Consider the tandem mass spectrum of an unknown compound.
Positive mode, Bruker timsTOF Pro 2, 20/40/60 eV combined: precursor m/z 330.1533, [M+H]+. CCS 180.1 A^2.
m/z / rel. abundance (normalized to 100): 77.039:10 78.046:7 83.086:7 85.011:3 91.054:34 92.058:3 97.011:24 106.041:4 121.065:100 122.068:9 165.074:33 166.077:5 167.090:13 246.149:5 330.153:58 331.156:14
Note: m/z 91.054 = C7H7+. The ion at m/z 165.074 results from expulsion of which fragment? C9H11NO2. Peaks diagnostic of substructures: 91.054 = benzyl/tropylium; 77.039 = phenyl. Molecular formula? C19H23NO2S. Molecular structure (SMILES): N(Cc1cccc(OC)c1)C(=O)C1(c2cccs2)CCCCC1.
